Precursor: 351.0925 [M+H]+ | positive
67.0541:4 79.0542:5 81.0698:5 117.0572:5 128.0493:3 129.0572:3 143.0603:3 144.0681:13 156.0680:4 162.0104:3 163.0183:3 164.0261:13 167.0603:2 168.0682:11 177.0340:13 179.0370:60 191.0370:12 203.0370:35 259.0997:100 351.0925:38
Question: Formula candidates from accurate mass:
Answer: C17H19ClN2O2S (-1.0 ppm), C11H18ClF3N2O5 (-1.2 ppm), C12H22ClF3N2S2 (-3.7 ppm), C9H16FN8O2PS (+3.9 ppm); 56 CHNOPSFCl formulas within 5 ppm
Question: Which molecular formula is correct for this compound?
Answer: C17H19ClN2O2S
Question: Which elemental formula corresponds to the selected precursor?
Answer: C17H20ClN2O2S+
Question: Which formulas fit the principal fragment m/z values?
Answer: 259.0997 C15H16ClN2+; 203.0370 C11H8ClN2+; 179.0370 C9H8ClN2+
Question: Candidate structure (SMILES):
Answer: O=S1(=O)CCC2(CCCN(c3ccnc4cc(Cl)ccc34)C2)C1
Question: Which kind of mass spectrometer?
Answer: Orbitrap ID-X, MSn scans merged into one pseudo-MS2
Question: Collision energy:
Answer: NCE 20/40/60 merged
